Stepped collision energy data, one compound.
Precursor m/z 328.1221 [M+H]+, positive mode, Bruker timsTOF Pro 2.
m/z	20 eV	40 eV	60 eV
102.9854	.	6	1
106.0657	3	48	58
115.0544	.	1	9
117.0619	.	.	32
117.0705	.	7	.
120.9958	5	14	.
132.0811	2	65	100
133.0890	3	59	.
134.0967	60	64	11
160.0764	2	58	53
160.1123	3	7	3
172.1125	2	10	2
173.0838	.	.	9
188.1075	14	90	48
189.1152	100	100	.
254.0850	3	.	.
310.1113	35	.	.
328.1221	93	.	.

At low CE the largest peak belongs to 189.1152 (C12H15NO+); by high CE, 132.0811 (C9H10N+) is largest.
FORMULA: C15H21NO5S
SMILES: CC(C(=O)N1CCCc2ccccc21)S(=O)(=O)CC(O)CO
